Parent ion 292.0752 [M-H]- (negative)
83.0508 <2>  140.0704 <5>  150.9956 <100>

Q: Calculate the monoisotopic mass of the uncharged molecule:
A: 293.0819
Q: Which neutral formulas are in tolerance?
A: C9H19F3NO2PS (-0.5 ppm), C16H11F4N (-1.0 ppm), C15H16ClNO3 (+2.1 ppm), C13H12FN3O4 (+4.4 ppm), C10H16FN3O4S (-7.1 ppm); 42 CHNOPSFCl formulas within 10 ppm
Q: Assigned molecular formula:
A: C15H16ClNO3
Q: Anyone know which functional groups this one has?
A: amide; alcohol; benzene ring; furan; aryl chloride
Q: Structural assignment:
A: O=C(NCC(CO)C1CC1)c1oc2ccccc2c1Cl
Q: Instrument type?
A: Bruker timsTOF Pro 2
Q: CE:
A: 20 eV
Q: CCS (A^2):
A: 170.7
